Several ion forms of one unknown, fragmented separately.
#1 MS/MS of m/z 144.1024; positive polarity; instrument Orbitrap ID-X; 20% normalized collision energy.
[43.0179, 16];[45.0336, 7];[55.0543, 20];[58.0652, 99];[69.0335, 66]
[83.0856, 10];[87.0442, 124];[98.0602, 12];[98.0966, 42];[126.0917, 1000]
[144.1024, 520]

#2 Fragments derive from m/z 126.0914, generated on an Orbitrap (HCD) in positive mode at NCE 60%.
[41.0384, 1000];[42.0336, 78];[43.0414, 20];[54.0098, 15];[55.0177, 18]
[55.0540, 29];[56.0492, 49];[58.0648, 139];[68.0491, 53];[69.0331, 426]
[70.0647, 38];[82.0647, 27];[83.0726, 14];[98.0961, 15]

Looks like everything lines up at 143.0951 from 144.1024 as [M+H]+; 143.0947 from 126.0914 as [M+H-H2O]+ neutral.
formula	C7H13NO2
fragments	from the [M+H-H2O]+ precursor, 69.0331 C4H5O+; 68.0491 C4H6N+; 58.0648 C3H8N+; 42.0336 C2H4N+; 41.0384 C3H5+
smiles	CCC1NCCC1C(=O)O
name	2-ethylpyrrolidine-3-carboxylic acid
